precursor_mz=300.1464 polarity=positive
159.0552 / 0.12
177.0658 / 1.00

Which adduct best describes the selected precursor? [M+H]+
Enter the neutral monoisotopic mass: 299.1382
Which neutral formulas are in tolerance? C9H23Cl2N7 (-0.3 ppm), C12H18FN5O3 (-0.8 ppm), C15H17N5O2 (+3.0 ppm), C11H25NO6S (-3.8 ppm), C9H19F2N5O4 (-4.6 ppm); 12 CHNOPSFCl formulas within 5 ppm
What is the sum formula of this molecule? C15H17N5O2
Fragment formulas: 159.0552 C9H7N2O+
Precursor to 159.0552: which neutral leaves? C6H11N3O
Can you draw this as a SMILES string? c1(CC)noc(CN(C)C(=O)c2cc(C)cc3cn[nH]c23)n1
Which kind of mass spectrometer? Orbitrap ID-X
CE: NCE 20%
